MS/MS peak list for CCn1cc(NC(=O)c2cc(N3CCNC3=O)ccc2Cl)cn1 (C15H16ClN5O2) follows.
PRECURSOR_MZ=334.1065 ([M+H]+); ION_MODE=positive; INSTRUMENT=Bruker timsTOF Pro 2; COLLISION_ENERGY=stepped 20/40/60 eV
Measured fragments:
No. | mz | Intensity | ion
1 | 117.058 | 38 | C8H7N+
2 | 125.016 | 7 | C7H6Cl+
3 | 139.014 | 15 | 
4 | 195.032 | 41 | C9H8ClN2O+
5 | 223.027 | 100 | C10H8ClN2O2+
6 | 334.107 | 49 | C15H17ClN5O2+
